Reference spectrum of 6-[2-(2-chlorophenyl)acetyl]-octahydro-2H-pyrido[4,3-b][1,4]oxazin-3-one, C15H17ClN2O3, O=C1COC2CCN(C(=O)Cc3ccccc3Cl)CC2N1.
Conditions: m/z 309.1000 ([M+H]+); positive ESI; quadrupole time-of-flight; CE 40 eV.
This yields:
<peaks>
157.0971 <13.2> C7H13N2O2+;
128.0713 <2.9> C6H10NO2+;
125.0157 <100.0> C7H6Cl+;
100.0762 <3.6> C5H10NO+;
82.0659 <24.3> C5H8N+;
80.0502 <2.8> C5H6N+;
70.0660 <3.2> C4H8N+
</peaks>
